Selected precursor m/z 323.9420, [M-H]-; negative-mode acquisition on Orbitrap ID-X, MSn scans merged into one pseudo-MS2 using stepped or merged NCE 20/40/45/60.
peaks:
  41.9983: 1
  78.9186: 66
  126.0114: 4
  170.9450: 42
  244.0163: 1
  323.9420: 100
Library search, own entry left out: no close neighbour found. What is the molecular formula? C13H9BrClNO2. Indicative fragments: 78.9186 = bromide. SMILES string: O=C(Nc1ccc(Cl)cc1)c1cc(Br)ccc1O. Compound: 5-Bromo-4'-chlorosalicylanilide.
